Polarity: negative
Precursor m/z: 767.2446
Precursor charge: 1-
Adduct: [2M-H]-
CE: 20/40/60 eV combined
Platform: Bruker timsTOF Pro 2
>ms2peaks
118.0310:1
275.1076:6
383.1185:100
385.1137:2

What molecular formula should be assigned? C19H20N4O3S. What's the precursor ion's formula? C38H39N8O6S2-. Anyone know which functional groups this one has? amide; sulfonamide; benzene ring; imidazole. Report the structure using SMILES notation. CN(C)S(=O)(=O)c1ccc(C(=O)Nc2cccc(Cn3ccnc3)c2)cc1. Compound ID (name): 4-(dimethylsulfamoyl)-N-{3-[(1H-imidazol-1-yl)methyl]phenyl}benzamide.
